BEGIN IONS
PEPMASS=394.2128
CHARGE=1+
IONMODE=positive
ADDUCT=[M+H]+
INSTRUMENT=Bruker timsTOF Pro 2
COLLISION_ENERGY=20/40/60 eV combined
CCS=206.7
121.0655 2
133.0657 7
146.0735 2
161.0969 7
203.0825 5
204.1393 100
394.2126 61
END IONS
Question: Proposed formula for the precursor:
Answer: C23H28N3O3+
Question: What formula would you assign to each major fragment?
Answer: 204.1393 C13H18NO+; 203.0825 C11H11N2O2+; 161.0969 C11H13O+; 133.0657 C9H9O+
Question: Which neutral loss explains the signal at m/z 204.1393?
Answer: C10H10N2O2
Question: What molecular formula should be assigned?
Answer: C23H27N3O3
Question: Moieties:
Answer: carboxylic acid, methoxy, tertiary amine, benzene ring, piperidine, imidazole
Question: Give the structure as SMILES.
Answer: CCn1c(CN2CCC(c3cccc(OC)c3)CC2)nc2cc(C(=O)O)ccc21
